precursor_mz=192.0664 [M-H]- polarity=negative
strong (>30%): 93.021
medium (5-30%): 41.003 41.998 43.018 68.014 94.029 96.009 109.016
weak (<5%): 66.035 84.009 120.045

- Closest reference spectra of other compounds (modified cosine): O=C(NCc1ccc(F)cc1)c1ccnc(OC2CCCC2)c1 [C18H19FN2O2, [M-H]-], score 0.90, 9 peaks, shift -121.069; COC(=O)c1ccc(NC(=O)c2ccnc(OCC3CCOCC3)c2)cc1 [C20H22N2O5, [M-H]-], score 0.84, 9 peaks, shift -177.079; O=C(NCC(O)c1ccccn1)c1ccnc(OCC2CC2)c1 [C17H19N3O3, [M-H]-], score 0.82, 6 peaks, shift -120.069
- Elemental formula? C10H11NO3
- What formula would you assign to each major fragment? 109.016 C5H3NO2-; 94.029 C5H4NO-; 93.021 C5H3NO-; 43.018 C2H3O-; 41.003 C2HO-
- SMILES: O=C(O)c1ccnc(OC2CCC2)c1
- Which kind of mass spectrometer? Orbitrap ID-X
- Collision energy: NCE 60%
